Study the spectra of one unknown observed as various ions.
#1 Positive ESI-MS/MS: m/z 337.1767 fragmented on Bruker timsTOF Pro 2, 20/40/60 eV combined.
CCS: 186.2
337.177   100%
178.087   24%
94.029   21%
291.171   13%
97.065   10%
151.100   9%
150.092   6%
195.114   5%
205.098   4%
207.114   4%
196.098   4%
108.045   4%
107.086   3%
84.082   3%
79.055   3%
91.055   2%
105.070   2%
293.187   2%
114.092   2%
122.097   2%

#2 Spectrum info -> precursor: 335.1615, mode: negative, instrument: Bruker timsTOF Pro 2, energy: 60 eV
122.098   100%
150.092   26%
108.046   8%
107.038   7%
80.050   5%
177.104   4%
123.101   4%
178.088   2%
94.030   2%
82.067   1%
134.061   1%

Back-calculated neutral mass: 336.1694 from 337.1767 as [M+H]+, 336.1688 from 335.1615 as [M-H]-.
Assigned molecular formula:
C17H24N2O5
Which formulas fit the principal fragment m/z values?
from the [M+H]+ precursor, 291.171 C16H23N2O3+, 178.087 C10H12NO2+, 151.100 C9H13NO+, 97.065 C6H9O+, 94.029 C5H4NO+
Name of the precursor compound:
2-{[2-hydroxy-6-(2-methylpropyl)pyridin-4-yl]formamido}-2-(oxan-3-yl)acetic acid
Which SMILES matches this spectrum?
CC(C)Cc1cc(C(=O)NC(C(=O)O)C2CCCOC2)cc(O)n1
